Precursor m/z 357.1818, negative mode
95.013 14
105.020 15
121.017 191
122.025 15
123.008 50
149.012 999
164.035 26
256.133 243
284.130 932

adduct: [M-H]-
candidate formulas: C20H26N2O4 (-0.5 ppm), C18H31O5P (-5.1 ppm), C10H27FN8O3S (-5.6 ppm); 55 CHNOPSFCl formulas within 10 ppm
formula: C20H26N2O4
fragments: 284.130 C17H18NO3-; 256.133 C16H18NO2-
smiles: COc1ccc(NC(=O)C23CC4CC(CC(C4)C2)C3)cc1OCC(N)=O
instrument: Bruker timsTOF Pro 2
collision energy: 60 eV
ccs: 194.5
